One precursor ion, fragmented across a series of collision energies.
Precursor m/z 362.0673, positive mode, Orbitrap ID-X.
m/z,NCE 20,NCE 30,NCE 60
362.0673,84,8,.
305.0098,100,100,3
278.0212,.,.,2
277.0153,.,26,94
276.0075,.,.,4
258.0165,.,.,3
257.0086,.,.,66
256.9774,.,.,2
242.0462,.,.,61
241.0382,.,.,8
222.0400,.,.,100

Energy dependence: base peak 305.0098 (C12H6ClF4N2O+) at low CE -> 222.0400 (C11H5F3N2+) at high CE.
adduct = [M+H]+
fragments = 305.0098 C12H6ClF4N2O+, 277.0153 C11H6ClF4N2+, 257.0086 C11H5ClF3N2+, 242.0462 C11H6F4N2+, 222.0400 C11H5F3N2+
formula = C15H12ClF4N3O
smiles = Cn1cc(C(F)(F)F)nc1-c1cc(C(=O)NC2CC2)c(Cl)cc1F
name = 2-chloro-N-cyclopropyl-4-fluoro-5-[1-methyl-4-(trifluoromethyl)-1H-imidazol-2-yl]benzamide
